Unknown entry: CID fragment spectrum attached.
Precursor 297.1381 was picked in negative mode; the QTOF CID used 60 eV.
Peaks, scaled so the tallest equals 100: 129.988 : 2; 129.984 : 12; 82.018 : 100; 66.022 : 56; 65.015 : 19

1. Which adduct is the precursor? [M-H]-
2. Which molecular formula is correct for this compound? C13H22N4O2S
3. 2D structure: C12CCCCN1CC(CC)N(S(=O)(=O)c1ncc[nH]1)C2
